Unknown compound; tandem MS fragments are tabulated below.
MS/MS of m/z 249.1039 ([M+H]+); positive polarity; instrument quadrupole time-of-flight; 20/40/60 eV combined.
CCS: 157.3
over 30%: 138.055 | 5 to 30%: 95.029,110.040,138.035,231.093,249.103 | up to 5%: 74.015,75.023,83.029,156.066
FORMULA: C13H13FN2O2
SMILES: C(=O)(Nc1cccc(F)c1)c1cc(C(C)C)on1
NAME: N-(3-fluorophenyl)-5-(propan-2-yl)-1,2-oxazole-3-carboxamide
